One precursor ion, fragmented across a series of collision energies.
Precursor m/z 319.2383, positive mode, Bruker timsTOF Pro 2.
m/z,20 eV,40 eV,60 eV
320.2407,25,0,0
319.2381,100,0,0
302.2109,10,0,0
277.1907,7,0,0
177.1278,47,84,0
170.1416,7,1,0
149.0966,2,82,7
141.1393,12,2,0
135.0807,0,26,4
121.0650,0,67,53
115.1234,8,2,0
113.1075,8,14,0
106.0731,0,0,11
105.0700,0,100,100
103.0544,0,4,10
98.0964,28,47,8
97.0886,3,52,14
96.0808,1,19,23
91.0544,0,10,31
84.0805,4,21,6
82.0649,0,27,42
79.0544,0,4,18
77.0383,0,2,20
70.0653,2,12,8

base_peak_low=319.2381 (C19H31N2O2+); base_peak_high=105.0700 (C8H9+)
adduct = [M+H]+
fragments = 177.1278 C12H17O+, 149.0966 C10H13O+, 141.1393 C8H17N2+, 135.0807 C9H11O+, 121.0650 C8H9O+, 113.1075 C6H13N2+, 105.0700 C8H9+, 103.0544 C8H7+
formula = C19H30N2O2
smiles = Cc1ccc(C(C)C)c(OC(C)C(=O)N2CCC(N)CC2C)c1
